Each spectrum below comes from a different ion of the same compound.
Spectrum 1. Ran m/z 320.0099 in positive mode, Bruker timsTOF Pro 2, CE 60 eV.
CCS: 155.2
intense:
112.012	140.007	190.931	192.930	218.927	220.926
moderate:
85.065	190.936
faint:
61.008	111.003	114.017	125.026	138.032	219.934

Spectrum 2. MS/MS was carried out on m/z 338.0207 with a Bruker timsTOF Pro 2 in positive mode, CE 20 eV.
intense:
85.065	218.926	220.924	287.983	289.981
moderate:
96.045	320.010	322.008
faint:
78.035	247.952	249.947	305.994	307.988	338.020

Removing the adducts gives 337.0132 from 320.0099 as [M+H-H2O]+; 337.0134 from 338.0207 as [M+H]+.
Formula	C12H14BrF2NO3
Fragments	from the [M+H-H2O]+ precursor, 218.927 C7H2BrF2O+; 190.931 C6H2BrF2+; 140.007 C7H2F2O+; 112.012 C6H2F2+; 85.065 C5H9O+
Smiles	COCC(C)(O)CNC(=O)c1c(F)cc(Br)cc1F
